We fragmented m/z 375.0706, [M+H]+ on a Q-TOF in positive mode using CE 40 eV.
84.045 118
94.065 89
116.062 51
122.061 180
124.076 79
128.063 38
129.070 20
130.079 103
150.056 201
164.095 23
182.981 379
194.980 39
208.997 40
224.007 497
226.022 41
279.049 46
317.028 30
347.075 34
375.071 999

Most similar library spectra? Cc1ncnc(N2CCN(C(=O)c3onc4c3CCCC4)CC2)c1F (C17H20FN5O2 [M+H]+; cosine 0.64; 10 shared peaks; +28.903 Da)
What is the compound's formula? C18H19BrN2O2
Formula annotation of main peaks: 224.007 C10H11BrN+, 182.981 C8H8Br+, 150.056 C8H8NO2+, 122.061 C7H8NO+, 84.045 C4H6NO+
Suggested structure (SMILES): Cc1nc(C2CC2)oc1C(=O)N1CCCc2c(Br)cccc2C1
